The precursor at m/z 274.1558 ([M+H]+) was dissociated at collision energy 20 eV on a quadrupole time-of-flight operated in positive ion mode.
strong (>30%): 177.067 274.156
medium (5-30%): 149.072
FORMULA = C15H19N3O2
FRAGMENTS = 177.067 C9H9N2O2+; 149.072 C8H9N2O+
SMILES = O=C(Nc1ccncc1)C1CC(=O)N(C2CCCC2)C1
